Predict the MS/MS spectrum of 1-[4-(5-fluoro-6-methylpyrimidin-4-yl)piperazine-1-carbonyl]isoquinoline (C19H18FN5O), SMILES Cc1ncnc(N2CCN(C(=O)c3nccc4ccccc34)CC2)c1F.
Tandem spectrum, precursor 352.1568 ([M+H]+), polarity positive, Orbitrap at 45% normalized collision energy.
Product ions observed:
HIGH, 30-100% | 128.049 [C9H6N+]; 146.060; 154.077 [C7H9FN3+]
MID, 5-30% | 174.055; 195.092 [C13H11N2+]; 199.087 [C12H11N2O+]; 225.103 [C14H13N2O+]
LOW, 0-5% | 352.157 [C19H19FN5O+]
